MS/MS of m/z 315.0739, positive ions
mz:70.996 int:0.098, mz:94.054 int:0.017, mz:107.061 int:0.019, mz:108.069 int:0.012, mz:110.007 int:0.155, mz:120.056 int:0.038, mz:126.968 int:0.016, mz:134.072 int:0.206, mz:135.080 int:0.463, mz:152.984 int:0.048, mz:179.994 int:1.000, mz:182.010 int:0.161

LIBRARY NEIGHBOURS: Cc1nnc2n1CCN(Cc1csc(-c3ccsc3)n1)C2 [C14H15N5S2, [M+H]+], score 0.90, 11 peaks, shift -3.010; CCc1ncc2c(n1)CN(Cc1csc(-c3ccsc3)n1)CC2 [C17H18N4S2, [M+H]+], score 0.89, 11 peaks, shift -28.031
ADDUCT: [M+H]+
FORMULA: C15H14N4S2
GROUPS: tertiary amine, thiophene, thiazole, pyrimidine
SMILES: c1ncc2c(n1)CN(Cc1csc(-c3ccsc3)n1)CC2
INSTRUMENT: Bruker timsTOF Pro 2
COLLISION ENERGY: 40 eV
CCS: 174.1
